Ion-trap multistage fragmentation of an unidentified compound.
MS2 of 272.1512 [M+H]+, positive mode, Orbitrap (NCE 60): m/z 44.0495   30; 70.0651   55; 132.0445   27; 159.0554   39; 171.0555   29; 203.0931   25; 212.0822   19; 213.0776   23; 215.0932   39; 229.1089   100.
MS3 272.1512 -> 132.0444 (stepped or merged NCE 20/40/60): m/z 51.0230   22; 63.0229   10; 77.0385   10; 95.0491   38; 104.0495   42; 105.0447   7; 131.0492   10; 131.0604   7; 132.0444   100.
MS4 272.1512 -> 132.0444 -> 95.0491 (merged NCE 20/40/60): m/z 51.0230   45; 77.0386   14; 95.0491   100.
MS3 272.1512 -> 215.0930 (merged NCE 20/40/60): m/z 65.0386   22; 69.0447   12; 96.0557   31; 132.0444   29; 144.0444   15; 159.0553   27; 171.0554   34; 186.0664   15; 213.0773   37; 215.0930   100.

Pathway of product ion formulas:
C14H18N5O+ -(C3H7N)-> C11H11N4O+
Molecular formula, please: C14H17N5O. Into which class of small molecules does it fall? Organoheterocyclic compounds > Diazines > Pyridazines and derivatives. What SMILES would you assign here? Nc1nnc(-c2ccccc2O)cc1N1CCNCC1. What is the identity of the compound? SMARCA-BD ligand 1 for Protac.
